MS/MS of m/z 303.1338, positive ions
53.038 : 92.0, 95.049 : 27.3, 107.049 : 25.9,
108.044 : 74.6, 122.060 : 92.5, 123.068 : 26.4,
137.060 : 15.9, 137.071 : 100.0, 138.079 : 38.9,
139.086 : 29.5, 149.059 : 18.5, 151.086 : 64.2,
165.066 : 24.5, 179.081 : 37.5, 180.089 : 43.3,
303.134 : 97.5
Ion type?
[M+H]+
Candidate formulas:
C16H18N2O4 (-0.4 ppm), C16H24ClFS (-2.0 ppm), C10H19N6O3P (+3.0 ppm), C11H18F4N2O3 (+3.9 ppm); 19 CHNOPSFCl formulas within 5 ppm
Which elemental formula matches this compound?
C16H18N2O4
Write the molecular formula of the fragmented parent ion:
C16H19N2O4+
MS2 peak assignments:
137.071 C7H9N2O+; 122.060 C7H8NO+; 53.038 C4H5+
What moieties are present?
amide, methoxy, benzene ring, furan
SMILES:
COc1ccc(OCC(=O)NN=C(C)c2ccc(C)o2)cc1
MS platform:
Orbitrap ID-X, MSn scans merged into one pseudo-MS2
CE:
NCE 20/30/40/60 merged
